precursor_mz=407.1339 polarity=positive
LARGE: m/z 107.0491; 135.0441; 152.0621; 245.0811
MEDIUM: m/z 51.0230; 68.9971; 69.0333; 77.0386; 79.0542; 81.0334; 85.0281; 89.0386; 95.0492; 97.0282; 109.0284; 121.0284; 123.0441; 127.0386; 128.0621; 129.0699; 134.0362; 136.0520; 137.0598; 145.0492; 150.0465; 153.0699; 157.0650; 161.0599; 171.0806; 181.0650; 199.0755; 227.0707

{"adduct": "[M+H]+", "neutral_mass": "406.1264", "formula": "C20H22O9", "class": "Stilbene glycosides", "np_class": "Shikimates and Phenylpropanoids / Stilbenoids / Monomeric stilbenes", "name": "Astringin", "smiles": "OCC1OC(Oc2cc(O)cc(C=Cc3ccc(O)c(O)c3)c2)C(O)C(O)C1O", "main_family": "Pinaceae", "instrument": "Orbitrap ID-X, MSn scans merged into one pseudo-MS2", "collision_energy": "NCE 15/20/40/60 merged"}
